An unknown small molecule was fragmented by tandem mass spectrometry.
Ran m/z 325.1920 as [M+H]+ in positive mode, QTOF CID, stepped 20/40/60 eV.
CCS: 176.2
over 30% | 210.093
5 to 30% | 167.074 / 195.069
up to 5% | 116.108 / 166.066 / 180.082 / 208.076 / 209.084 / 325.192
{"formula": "C20H24N2O2", "smiles": "c1cc(Nc2ccccc2C(=O)N2CCCC(OC)C2)ccc1C"}
